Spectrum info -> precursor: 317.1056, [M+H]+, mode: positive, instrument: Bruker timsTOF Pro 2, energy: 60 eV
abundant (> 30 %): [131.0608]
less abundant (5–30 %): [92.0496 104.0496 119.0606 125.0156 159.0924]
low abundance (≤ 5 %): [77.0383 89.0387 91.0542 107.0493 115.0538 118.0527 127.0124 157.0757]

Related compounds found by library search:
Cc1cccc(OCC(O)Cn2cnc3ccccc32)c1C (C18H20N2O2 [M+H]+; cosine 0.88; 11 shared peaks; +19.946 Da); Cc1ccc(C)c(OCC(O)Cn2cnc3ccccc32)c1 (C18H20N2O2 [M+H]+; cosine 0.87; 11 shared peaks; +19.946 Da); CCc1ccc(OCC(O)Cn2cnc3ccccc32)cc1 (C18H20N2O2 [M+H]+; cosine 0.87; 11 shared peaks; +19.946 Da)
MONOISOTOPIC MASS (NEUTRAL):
316.0979
Formulas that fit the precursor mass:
C17H17ClN2O2 (+1.5 ppm), C9H15F3N4O5 (-3.6 ppm), C13H15F3N4S (+4.3 ppm), C10H19F3N4S2 (-6.3 ppm); 61 CHNOPSFCl formulas within 10 ppm
So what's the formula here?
C17H17ClN2O2
Annotated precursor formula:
C17H18ClN2O2+
Resolved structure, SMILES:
Cc1cc(OCC(O)Cn2cnc3ccccc32)ccc1Cl
